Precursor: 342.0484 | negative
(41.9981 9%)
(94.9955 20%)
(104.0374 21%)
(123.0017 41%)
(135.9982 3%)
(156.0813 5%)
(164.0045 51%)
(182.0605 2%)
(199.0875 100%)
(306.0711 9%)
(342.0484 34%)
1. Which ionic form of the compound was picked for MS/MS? [M-H]-
2. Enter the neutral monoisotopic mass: 343.0546
3. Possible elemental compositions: C11H19Cl2F4NS (+1.6 ppm), C9H18ClF3NO5P (-1.9 ppm), C14H17NO5S2 (+2.5 ppm), C17H14ClN3OS (+3.1 ppm), C12H14N3O7P (-3.7 ppm); 55 CHNOPSFCl formulas within 5 ppm
4. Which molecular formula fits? C17H14ClN3OS
5. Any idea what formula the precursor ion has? C17H13ClN3OS-
6. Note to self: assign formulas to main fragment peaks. 199.0875 C12H11N2O-; 123.0017 C5H3N2S-; 94.9955 C5H3S-
7. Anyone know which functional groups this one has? amide; aniline nitrogen; benzene ring; thiophene; aryl chloride
8. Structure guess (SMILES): O=C(CNc1cccc2ccccc12)NN=Cc1ccc(Cl)s1
9. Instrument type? Orbitrap ID-X
10. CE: merged NCE 20/30/60
